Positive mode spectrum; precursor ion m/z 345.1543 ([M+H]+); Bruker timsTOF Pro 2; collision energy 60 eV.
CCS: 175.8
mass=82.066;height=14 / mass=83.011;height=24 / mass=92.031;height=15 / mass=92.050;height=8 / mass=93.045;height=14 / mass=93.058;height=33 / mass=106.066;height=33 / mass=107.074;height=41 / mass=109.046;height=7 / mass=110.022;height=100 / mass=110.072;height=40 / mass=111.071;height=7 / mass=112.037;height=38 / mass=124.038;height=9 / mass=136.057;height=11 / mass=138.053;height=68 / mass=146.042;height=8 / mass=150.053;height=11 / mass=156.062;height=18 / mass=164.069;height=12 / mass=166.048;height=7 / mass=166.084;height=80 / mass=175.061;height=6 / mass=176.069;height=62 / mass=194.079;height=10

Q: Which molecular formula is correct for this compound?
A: C15H19F3N4O2
Q: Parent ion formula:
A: C15H20F3N4O2+
Q: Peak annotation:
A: 176.069 C8H9F3N+, 166.084 C7H11F3N+, 156.062 C8H8F2N+, 138.053 C5H7F3N+, 112.037 C3H5F3N+, 110.022 C3H3F3N+, 92.031 C3H4F2N+, 83.011 C2H2F3+
Q: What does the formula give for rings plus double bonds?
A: 7
Q: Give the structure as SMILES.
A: CC(=O)Nc1cccnc1NC(=O)C1CCN(CC(F)(F)F)CC1
